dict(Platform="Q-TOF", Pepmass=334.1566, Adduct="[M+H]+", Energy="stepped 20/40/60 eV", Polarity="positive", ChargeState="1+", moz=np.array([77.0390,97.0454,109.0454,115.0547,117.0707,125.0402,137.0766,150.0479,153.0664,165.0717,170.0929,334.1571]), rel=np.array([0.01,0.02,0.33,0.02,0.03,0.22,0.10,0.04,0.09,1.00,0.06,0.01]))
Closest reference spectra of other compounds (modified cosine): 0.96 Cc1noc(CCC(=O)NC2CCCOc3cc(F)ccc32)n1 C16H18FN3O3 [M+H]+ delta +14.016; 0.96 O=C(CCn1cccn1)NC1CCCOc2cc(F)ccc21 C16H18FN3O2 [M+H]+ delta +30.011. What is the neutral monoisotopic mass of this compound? 333.1489. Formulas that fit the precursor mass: C17H20FN3O3 (+1.4 ppm), C9H24FN5O5S (+3.3 ppm), C12H21ClFN7O (+3.9 ppm), C16H25ClFNO3 (-4.1 ppm); 46 CHNOPSFCl formulas within 10 ppm. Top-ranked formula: C17H20FN3O3. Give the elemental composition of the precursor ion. C17H21FN3O3+. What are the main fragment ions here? 170.0929 C7H12N3O2+; 165.0717 C10H10FO+; 153.0664 C7H9N2O2+; 137.0766 C9H10F+; 125.0402 C7H6FO+; 109.0454 C7H6F+. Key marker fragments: 109.0454 = fluorobenzyl. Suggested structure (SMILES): Cc1noc(CCCC(=O)NC2CCCOc3cc(F)ccc32)n1.
